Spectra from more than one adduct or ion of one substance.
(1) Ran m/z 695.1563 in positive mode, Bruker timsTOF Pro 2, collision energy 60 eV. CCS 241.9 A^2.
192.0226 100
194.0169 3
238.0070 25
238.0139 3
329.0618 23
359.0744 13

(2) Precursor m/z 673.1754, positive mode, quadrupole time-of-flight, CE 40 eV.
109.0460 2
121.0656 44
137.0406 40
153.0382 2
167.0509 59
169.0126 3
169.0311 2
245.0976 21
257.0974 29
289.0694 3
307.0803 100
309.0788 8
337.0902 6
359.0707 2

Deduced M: 336.0835 from 695.1563 as [2M+Na]+; 336.0841 from 673.1754 as [2M+H]+.
FORMULA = C17H17FO4S
FRAGMENTS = from the [2M+Na]+ precursor, 329.0618 C16H15FNaO3S+, 238.0070 C9H8FNaO3S+, 194.0169 C8H8FNaOS+
SMILES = C(c1cccc(OC)c1)S(=O)Cc1cc(F)cc2c1OCOC2
NAME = 6-fluoro-8-{[(3-methoxyphenyl)methanesulfinyl]methyl}-2,4-dihydro-1,3-benzodioxine
